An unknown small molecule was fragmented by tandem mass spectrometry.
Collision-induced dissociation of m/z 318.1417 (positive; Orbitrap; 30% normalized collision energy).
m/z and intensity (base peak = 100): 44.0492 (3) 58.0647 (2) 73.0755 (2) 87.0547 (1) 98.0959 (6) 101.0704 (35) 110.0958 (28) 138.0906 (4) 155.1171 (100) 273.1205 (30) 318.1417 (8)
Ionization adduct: [M+H]+. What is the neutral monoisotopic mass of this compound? 317.1351. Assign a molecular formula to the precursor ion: C14H19F3N3O2+. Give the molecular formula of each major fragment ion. 273.1205 C13H16F3N2O+, 155.1171 C8H15N2O+, 101.0704 C4H9N2O+. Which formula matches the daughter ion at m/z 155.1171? C8H15N2O+. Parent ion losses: CH3NO (formamide (or NH3 + CO)) to 273.1205. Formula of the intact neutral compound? C14H18F3N3O2. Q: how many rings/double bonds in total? 6. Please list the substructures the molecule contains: amide; tertiary amine; pyridine; piperidine; trifluoromethyl. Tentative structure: NC(=O)CN1CCCC(COc2ncccc2C(F)(F)F)C1.
